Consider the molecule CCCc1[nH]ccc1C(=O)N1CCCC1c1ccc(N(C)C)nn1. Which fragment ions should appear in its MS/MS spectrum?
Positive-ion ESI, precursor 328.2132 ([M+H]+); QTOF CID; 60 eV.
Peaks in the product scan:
intense (> 30 %): m/z 80.050 [C5H6N+]; 107.037; 108.082 [C7H10N+]; 124.088 [C6H10N3+]; 136.076 [C8H10NO+]; 164.119 [C9H14N3+]; 176.119 [C10H14N3+]
moderate (5–30 %): m/z 79.043 [C5H5N+]; 93.058 [C6H7N+]; 106.067 [C7H8N+]; 133.079 [C8H9N2+]; 161.096
